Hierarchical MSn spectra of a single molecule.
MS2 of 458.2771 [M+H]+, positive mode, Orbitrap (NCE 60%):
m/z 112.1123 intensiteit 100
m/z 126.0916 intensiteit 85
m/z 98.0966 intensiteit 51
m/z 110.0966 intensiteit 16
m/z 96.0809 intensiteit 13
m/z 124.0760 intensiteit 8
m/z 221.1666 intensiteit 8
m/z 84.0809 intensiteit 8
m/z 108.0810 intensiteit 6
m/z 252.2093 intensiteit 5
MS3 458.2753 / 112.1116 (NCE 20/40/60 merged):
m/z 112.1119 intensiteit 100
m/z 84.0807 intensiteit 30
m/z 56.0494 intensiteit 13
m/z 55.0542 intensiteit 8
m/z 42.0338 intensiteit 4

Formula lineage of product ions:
C24H36N5O4+, minus C17H22N4O4 gives C7H14N+
Q: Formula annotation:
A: C24H35N5O4
Q: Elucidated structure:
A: CCN1CCCC1CNC(=O)C1CCN(Cc2nc(-c3ccc(OC)c(OC)c3)no2)CC1
